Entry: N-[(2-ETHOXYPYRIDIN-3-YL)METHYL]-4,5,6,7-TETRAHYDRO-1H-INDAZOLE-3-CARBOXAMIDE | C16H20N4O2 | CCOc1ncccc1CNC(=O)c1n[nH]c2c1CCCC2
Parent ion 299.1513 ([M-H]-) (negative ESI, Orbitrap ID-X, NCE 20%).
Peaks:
<pre>
{121.077, 5%} C7H9N2-
{164.083, 8%} C8H10N3O-
{271.120, 11%} C14H15N4O2-
{299.152, 100%} C16H19N4O2-
</pre>
